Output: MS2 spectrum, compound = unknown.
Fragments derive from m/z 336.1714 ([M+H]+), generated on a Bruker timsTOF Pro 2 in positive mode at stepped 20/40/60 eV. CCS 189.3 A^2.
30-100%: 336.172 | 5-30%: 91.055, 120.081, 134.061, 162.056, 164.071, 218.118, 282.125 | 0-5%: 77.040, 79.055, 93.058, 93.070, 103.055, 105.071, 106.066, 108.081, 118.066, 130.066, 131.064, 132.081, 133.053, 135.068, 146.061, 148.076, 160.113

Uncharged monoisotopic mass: 335.1634. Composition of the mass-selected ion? C20H22N3O2+. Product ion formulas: 282.125 C16H16N3O2+, 218.118 C13H16NO2+, 164.071 C9H10NO2+, 162.056 C9H8NO2+, 134.061 C8H8NO+. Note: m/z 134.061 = C8H8NO+. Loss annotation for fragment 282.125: C4H6. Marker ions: 91.055 = benzyl/tropylium. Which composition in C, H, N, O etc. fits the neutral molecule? C20H21N3O2. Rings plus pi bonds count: 12. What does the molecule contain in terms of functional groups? amide; benzene ring; imidazole. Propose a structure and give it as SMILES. O=C(COCC1CC1)Nc1cccc(Cn2cnc3ccccc32)c1. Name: N-{3-[(1H-1,3-benzodiazol-1-yl)methyl]phenyl}-2-(cyclopropylmethoxy)acetamide.
